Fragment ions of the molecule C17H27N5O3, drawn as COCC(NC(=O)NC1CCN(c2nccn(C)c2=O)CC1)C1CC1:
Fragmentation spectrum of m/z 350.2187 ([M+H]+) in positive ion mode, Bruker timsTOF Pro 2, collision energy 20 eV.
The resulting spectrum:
abundant (over 30%): 235.120 [C11H15N4O2+] | less abundant (5 to 30%): 116.107 [C6H14NO+], 192.114 [C10H14N3O+], 209.140 [C10H17N4O+], 350.220 [C17H28N5O3+] | low abundance (up to 5%): 67.054 [C5H7+], 99.081 [C6H11O+], 138.066 [C6H8N3O+]
